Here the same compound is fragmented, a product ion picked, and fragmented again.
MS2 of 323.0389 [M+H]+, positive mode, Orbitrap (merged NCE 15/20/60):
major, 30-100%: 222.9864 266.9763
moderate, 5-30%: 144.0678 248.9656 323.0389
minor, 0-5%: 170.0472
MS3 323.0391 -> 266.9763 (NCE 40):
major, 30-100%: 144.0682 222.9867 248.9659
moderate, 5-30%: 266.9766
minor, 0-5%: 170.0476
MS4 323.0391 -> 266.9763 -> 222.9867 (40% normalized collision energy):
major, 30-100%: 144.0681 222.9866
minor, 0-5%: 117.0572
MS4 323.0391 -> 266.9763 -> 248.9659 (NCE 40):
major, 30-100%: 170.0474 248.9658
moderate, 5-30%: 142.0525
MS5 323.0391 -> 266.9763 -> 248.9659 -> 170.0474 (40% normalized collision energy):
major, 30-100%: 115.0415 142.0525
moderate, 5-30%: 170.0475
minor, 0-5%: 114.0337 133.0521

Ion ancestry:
C14H16BrN2O2+ -(C4H8)-> C10H8BrN2O2+ -(CO2)-> C9H8BrN2+
C14H16BrN2O2+ -(C4H8)-> C10H8BrN2O2+ -(H2O)-> C10H6BrN2O+ -(Br)-> C10H6N2O+
What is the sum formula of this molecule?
C14H15BrN2O2
Candidate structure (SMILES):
CC(C)(C)OC(=O)Nc1cnc2ccc(Br)cc2c1
